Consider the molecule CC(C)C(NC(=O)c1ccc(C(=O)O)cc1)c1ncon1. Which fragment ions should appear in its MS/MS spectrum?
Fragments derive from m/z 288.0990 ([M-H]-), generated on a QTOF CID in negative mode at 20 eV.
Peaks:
288.0987 14 C14H14N3O4-
245.0934 4
218.0827 18 C12H12NO3-
201.1033 100
174.0924 57 C11H12NO-
69.0102 36 C2HN2O-
Collision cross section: 179.3
